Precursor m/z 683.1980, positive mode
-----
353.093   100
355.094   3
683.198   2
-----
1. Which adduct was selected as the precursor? [2M+Na]+
2. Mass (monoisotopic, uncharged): 330.1038
3. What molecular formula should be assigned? C17H18N2O3S
4. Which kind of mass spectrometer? Bruker timsTOF Pro 2
5. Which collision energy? 20 eV
6. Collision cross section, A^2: 260.6
